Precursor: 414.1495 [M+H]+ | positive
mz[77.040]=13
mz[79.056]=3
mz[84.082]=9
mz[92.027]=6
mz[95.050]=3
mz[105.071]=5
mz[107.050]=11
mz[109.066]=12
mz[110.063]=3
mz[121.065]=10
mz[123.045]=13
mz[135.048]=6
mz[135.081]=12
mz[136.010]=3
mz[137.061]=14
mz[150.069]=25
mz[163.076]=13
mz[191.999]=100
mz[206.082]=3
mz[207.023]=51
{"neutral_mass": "413.1409", "formula": "C21H23N3O4S", "fragments": "191.999 C8H4N2O2S+; 163.076 C10H11O2+; 137.061 C8H9O2+; 135.081 C9H11O+; 123.045 C7H7O2+; 109.066 C7H9O+; 107.050 C7H7O+; 77.040 C6H5+", "diagnostic_ions": "84.082 = tetrahydropyridinium (piperidine type); 77.040 = phenyl", "smiles": "COc1ccc(OC2CCN(C(=O)Nc3nc4c(OC)cccc4s3)CC2)cc1", "instrument": "Bruker timsTOF Pro 2", "collision_energy": "60 eV", "ccs": "208.6"}
